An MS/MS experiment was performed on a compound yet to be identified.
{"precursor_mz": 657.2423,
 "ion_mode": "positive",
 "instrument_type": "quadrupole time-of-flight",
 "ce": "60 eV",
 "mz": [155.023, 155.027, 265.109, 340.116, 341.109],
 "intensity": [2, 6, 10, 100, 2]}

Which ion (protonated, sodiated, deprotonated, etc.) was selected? [2M+Na]+. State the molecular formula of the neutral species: C17H19NO5. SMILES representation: COCC1CC(OC)CN1C(=O)c1cc2ccccc2c(=O)o1.
